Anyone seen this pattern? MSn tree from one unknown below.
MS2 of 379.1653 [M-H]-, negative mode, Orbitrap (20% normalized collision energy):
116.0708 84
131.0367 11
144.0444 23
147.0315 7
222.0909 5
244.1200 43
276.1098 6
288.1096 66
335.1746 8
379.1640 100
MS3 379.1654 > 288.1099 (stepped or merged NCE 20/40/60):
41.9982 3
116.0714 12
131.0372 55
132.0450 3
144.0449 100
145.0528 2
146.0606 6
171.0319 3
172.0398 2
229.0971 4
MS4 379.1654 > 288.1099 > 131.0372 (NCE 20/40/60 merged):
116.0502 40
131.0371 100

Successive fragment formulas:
C22H23N2O4- -(C7H7)-> C15H16N2O4- -(C7H11NO3)-> C8H5NO-
Which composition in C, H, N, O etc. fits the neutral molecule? C22H24N2O4. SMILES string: CC(C)C(NC(=O)Cn1ccc2cc(OCc3ccccc3)ccc21)C(=O)O.
